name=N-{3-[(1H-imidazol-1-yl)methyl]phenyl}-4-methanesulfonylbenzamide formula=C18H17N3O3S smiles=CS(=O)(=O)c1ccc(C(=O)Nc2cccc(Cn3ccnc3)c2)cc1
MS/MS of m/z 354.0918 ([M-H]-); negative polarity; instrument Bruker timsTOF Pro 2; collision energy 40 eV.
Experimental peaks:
<mass>118.0241 139.9937 155.0170 197.0594 198.0685 275.1070 354.0867</mass>
<h>0.06 0.32 1.00 0.12 0.79 0.11 0.18</h>
<assignment>"" "" "C7H7O2S-" "" "" "" "C18H16N3O3S-"</assignment>
